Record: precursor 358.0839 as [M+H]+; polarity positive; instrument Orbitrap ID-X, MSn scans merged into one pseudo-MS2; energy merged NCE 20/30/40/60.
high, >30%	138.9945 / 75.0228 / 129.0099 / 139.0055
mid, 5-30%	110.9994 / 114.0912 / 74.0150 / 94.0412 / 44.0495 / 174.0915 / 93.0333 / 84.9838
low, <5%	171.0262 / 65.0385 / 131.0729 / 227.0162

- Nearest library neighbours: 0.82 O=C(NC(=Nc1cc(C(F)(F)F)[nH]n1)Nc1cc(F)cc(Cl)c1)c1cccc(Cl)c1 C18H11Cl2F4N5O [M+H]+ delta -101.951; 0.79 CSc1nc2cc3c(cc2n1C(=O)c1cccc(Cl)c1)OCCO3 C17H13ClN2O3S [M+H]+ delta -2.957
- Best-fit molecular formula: C19H16ClNO4
- Formula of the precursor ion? C19H17ClNO4+
- What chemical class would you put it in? Indoles and derivatives / Benzoylindoles
- Structure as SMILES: COc1ccc2c(c1)c(CC(=O)O)c(C)n2C(=O)c1ccc(Cl)cc1
- Compound: indomethacin
- Natural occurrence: Penicillium purpurogenum, Penicillium chrysogenum
